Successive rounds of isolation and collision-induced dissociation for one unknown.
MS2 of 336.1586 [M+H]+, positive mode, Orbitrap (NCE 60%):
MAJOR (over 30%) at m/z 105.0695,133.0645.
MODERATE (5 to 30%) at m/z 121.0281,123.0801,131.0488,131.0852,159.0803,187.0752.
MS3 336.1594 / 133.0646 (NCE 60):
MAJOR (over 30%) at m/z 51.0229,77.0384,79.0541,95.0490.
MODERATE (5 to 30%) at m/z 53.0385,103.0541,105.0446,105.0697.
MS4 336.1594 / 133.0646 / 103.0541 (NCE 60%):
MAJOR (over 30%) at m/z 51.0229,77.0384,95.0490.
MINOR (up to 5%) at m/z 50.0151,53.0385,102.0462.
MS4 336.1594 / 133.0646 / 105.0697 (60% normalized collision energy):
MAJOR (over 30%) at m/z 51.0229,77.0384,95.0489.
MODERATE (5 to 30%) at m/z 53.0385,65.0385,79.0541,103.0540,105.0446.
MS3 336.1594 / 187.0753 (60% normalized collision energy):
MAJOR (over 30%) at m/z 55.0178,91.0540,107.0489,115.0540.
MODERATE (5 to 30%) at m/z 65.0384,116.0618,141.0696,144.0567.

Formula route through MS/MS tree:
C21H22NO3+, minus C12H13NO2 gives C9H9O+, minus CH2O gives C8H7+
C21H22NO3+, minus C12H13NO2 gives C9H9O+, minus CO gives C8H9+
C21H22NO3+, minus C9H11NO gives C12H11O2+
Question: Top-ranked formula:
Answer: C21H21NO3
Question: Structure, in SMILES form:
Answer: C1C(=O)c2ccccc2OC12CCN(C(=O)c1cc(C)ccc1C)C2
